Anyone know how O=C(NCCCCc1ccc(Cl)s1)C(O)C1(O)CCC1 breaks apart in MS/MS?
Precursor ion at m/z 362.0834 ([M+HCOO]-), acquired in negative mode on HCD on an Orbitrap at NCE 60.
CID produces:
strong (>30%): 44.998 74.025 101.061 123.028
medium (5-30%): 41.998 71.050 73.029 99.045 152.054 210.060
weak (<5%): 56.980 58.006 100.040 109.012 122.020 135.028
